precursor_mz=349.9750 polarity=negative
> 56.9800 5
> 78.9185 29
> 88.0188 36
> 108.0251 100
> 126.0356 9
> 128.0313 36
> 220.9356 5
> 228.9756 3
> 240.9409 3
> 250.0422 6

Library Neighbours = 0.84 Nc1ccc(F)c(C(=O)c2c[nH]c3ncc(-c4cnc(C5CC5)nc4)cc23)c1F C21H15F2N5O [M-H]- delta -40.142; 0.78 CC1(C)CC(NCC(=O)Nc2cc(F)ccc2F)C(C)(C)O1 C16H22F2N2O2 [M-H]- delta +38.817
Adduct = [M-H]-
Formula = C14H8BrF2N3O
Fragments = 250.0422 C14H5FN3O-; 220.9356 C8H2BrN2O-; 128.0313 C6H4F2N-; 108.0251 C6H3FN-; 88.0188 C6H2N-; 78.9185 Br-
Smiles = Nc1ccc(F)c(C(=O)c2c[nH]c3ncc(Br)cc23)c1F
Instrument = Orbitrap ID-X
Collision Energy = NCE 60
